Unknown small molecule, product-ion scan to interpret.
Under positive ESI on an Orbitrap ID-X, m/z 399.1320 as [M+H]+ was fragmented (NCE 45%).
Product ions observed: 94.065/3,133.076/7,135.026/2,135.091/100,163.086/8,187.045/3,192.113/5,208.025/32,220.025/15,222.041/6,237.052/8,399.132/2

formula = C20H22N4OS2
smiles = Cc1nc(-c2cc3c(s2)CCN(C(=O)C2CCc4cnn(C)c4C2)C3)cs1
